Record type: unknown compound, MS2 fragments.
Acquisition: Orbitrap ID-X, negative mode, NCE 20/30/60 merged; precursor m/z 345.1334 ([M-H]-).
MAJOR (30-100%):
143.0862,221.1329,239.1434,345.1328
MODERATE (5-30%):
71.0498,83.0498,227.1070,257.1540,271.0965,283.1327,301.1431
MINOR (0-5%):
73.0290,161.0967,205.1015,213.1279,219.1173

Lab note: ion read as [M-H]-, so M = 345.1334 + 1.0073 = 346.1407 Da.
Considering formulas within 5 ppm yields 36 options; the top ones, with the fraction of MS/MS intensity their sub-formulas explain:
C13H23N4O5P +0.2 ppm, 97%
C9H20F2N6O6 -1.6 ppm, 100%
C19H22O6 -2.8 ppm, 100%
C10H24FN4O6P -3.1 ppm, 100%
Tied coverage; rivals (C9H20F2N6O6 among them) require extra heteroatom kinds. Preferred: C19H22O6, -2.8 ppm, RDBE 9.
Major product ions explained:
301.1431 C18H21O4-, loss of carbon dioxide (CO2)
283.1327 C18H19O3-, loss of CH2O3
257.1540 C17H21O2-, loss of C2O4
239.1434 C17H19O-, loss of C2H2O5
227.1070 C15H15O2-, loss of C4H6O4
221.1329 C17H17-, loss of C2H4O6
143.0862 C11H11-, loss of C8H10O6
83.0498 C5H7O-, loss of C14H14O5
71.0498 C4H7O-, loss of C15H14O5
Substructures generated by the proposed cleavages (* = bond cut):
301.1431 *C1C2C3(C=CC(O)C2(C)C(=O)O3)C2CCC3(O)CC12CC3=C
Assigned: Gibberellins / C19H22O6 / C12(C)C(=O)OC3(C=CC1O)C1CCC4(O)CC1(CC4=C)C(C(=O)O)C32
NP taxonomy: Terpenoids > Diterpenoids > Gibberellins
List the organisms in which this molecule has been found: Prunus persica, Prunus davidiana, Prunus cerasus, Prunus avium, among others
